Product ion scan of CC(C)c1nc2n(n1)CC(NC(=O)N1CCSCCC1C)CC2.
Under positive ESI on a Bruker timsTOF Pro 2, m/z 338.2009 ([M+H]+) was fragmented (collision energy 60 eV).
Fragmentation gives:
207.1249=999[C10H15N4O+]  192.1010=264[C9H12N4O+]  191.0938=391[C9H11N4O+]  164.1191=230[C9H14N3+]  162.1035=38[C9H12N3+]  149.0953=54  148.0876=69[C8H10N3+]  138.1031=73[C7H12N3+]  125.0952=214  122.0719=45[C6H8N3+]  110.0719=31[C5H8N3+]  104.0169=29[C3H6NOS+]
Ion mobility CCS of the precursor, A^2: 183.0
